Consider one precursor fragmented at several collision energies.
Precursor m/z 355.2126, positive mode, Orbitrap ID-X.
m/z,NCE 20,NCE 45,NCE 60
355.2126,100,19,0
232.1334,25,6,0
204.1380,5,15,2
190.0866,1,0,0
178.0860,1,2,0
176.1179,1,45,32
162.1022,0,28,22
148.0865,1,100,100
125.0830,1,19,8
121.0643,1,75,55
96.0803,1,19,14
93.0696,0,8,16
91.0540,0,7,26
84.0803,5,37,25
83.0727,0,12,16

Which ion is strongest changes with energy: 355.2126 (C20H27N4O2+) at the low end, 148.0865 (C8H10N3+) at the high end.
1. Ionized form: [M+H]+
2. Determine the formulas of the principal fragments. 232.1334 C14H18NO2+; 204.1380 C13H18NO+; 176.1179 C10H14N3+; 162.1022 C9H12N3+; 148.0865 C8H10N3+; 121.0643 C8H9O+; 96.0803 C6H10N+; 93.0696 C7H9+
3. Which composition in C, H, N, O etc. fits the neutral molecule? C20H26N4O2
4. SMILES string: Cc1cnc(N(C)C2CCCN(C(=O)COc3ccccc3C)C2)nc1
